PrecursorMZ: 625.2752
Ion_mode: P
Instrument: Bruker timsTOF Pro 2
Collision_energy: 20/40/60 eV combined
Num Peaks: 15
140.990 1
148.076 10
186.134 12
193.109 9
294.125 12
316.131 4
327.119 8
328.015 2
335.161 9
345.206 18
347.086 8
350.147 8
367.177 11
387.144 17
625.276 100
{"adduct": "[2M+Na]+", "neutral_mass": "301.1426", "formula": "C16H19N3O3", "fragments": "148.076 C9H10NO+", "smiles": "N#Cc1cccnc1N1CCC(C2CCC(C(=O)O)O2)CC1"}
